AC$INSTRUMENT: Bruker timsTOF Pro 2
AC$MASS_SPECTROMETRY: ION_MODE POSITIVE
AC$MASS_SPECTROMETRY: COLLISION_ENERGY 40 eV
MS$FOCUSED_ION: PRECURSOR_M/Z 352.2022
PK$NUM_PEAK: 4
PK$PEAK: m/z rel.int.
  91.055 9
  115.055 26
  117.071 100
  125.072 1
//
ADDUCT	[M+H]+
FORMULA	C21H25N3O2
SMILES	CC(=O)NCc1cc(OC2CCN(CC=Cc3ccccc3)C2)ccn1
